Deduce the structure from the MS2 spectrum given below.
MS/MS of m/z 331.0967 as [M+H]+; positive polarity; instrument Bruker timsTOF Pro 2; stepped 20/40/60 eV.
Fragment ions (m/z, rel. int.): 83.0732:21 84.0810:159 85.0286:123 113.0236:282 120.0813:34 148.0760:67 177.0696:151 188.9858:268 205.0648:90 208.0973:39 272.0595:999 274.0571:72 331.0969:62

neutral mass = 330.0886
precursor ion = C13H19N2O6S+
fragments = 272.0595 C11H14NO5S+; 205.0648 C7H13N2O3S+; 188.9858 C6H5O5S+; 177.0696 C6H13N2O2S+; 113.0236 C5H5O3+; 85.0286 C4H5O2+; 84.0810 C5H10N+
diagnostic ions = 84.0810 = tetrahydropyridinium (piperidine type)
formula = C13H18N2O6S
rdbe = 6
groups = ester; amide; methoxy; sulfonamide; piperidine; furan
smiles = CNC(=O)C1CCCCN1S(=O)(=O)c1ccc(C(=O)OC)o1
